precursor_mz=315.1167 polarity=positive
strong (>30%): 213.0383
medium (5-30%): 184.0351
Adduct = [M+H]+
Neutral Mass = 314.1089
Candidate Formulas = C17H18N2O2S (+1.7 ppm), C10H15FN8OS (+6.6 ppm), C11H23ClN2O4S (+8.7 ppm); 53 CHNOPSFCl formulas within 10 ppm
Formula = C17H18N2O2S
Smiles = NC(=O)CCCNC(=O)c1ccccc1Sc1ccccc1
Instrument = Bruker timsTOF Pro 2
Collision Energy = 40 eV
Ccs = 171.2
